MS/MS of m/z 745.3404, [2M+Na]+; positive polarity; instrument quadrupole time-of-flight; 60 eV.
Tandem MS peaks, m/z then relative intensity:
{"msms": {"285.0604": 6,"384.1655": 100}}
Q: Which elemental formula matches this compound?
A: C17H23N5O4
